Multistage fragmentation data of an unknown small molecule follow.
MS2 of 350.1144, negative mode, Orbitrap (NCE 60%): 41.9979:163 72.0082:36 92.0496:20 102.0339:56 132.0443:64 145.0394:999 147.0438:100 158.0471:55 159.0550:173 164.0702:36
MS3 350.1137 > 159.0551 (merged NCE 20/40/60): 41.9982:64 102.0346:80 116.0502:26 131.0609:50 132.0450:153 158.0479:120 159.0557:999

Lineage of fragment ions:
C19H16N3O4- -(C10H9NO3)-> C9H7N2O-
Ionization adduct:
[M-H]-
Formula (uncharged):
C19H17N3O4
Compound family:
Carboxylic acids and derivatives / Amino acids, peptides, and analogues
Structure, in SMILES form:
O=C(Cn1cnc2ccccc2c1=O)NC(Cc1ccccc1)C(=O)O
